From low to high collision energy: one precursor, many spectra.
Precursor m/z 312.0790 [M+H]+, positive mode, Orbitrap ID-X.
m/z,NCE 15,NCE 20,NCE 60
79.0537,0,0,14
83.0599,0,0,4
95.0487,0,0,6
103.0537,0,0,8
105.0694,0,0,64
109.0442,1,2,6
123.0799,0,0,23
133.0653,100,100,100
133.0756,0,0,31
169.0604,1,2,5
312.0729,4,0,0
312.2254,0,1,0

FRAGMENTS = 133.0653 C9H9O+, 123.0799 C8H11O+, 105.0694 C8H9+
FORMULA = C18H14ClNO2
SMILES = Cc1ccc(C(=O)Oc2ccc(Cl)c3cccnc23)cc1C
NAME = 5-chloroquinolin-8-yl 3,4-dimethylbenzoate
